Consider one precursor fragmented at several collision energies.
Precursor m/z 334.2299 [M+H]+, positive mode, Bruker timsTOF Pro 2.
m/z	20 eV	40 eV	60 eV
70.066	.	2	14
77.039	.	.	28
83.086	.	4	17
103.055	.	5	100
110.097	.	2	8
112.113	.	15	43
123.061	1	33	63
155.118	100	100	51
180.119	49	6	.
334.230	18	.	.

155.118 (C8H15N2O+) is most intense at low collision energy but is overtaken by 103.055 (C8H7+) at high collision energy.
MS2 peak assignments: 180.119 C11H15FN+; 155.118 C8H15N2O+; 123.061 C8H8F+; 112.113 C7H14N+; 103.055 C8H7+; 83.086 C6H11+; 77.039 C6H5+; 70.066 C4H8N+. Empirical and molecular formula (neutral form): C19H28FN3O. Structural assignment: CC1(CNC(=O)N(CCc2ccc(F)cc2)C2CC2)CCNCC1.
